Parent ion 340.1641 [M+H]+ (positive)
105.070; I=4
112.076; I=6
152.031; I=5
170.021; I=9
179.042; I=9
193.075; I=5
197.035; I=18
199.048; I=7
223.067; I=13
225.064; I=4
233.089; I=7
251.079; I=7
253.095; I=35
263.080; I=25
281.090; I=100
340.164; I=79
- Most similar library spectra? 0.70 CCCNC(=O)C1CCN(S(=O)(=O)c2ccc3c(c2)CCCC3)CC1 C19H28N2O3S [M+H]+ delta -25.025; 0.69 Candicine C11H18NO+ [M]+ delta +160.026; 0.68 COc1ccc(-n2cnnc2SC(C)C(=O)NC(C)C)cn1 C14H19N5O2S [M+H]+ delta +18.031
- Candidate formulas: C17H20F3N3O (+2.9 ppm), C15H25N5S2 (+5.0 ppm), C10H17F4N9 (+7.4 ppm), C9H22FN9O2S (-9.7 ppm); 43 CHNOPSFCl formulas within 10 ppm
- Anyone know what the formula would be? C17H20F3N3O
- Product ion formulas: 281.090 C14H12F3N2O+, 263.080 C14H10F3N2+, 253.095 C13H12F3N2+, 179.042 C9H5F2N2+, 170.021 C8H3F3N+
- Annotated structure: CC(C)NC(=O)C1CCN(c2ccc(C#N)cc2C(F)(F)F)CC1
- MS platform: Bruker timsTOF Pro 2
- CE: stepped 20/40/60 eV
- Collision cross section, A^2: 177.0
